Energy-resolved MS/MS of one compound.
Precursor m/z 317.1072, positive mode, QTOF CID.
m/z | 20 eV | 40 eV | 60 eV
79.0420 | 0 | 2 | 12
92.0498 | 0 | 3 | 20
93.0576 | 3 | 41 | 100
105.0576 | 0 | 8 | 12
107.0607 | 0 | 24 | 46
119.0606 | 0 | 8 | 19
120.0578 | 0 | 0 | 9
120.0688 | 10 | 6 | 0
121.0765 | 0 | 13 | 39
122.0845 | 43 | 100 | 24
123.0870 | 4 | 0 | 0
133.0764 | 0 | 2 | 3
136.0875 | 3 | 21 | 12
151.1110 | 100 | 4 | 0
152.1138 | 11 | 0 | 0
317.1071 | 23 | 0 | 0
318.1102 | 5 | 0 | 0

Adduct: [M+H]+
Fragments: 136.0875 C7H10N3+, 122.0845 C7H10N2+, 121.0765 C7H9N2+, 119.0606 C7H7N2+, 107.0607 C6H7N2+, 105.0576 C7H7N+, 92.0498 C6H6N+, 79.0420 C5H5N+
Formula: C15H16N4O2S
Smiles: CN(C)c1ncccc1N(C)S(=O)(=O)c1ccc(C#N)cc1
